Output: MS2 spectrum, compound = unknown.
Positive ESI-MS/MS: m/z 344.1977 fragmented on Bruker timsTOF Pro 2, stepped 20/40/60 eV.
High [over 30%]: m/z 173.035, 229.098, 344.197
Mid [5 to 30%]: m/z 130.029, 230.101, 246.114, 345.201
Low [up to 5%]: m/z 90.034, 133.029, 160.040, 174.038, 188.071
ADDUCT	[M+H]+
FORMULA	C19H25N3O3
SMILES	c1(C(=O)N2CC(C)OC(C)C2)ccccc1-c1nc(C(C)(C)C)no1
